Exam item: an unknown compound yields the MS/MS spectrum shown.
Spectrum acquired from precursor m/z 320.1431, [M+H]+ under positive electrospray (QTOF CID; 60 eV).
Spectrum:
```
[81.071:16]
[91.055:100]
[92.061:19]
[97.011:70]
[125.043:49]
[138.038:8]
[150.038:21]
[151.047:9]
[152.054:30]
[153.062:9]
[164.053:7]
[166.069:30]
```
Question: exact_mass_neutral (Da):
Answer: 319.1354
Question: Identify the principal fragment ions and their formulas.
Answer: 166.069 C9H12NS+; 125.043 C7H9S+; 97.011 C5H5S+
Question: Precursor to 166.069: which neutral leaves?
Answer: C7H10N2O2
Question: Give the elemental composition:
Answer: C16H21N3O2S
Question: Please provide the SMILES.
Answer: Cc1nc2c(s1)CCCC2CNC(=O)C1(C#N)CCOCC1
Question: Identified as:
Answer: 4-cyano-N-[(2-methyl-4,5,6,7-tetrahydro-1,3-benzothiazol-4-yl)methyl]oxane-4-carboxamide
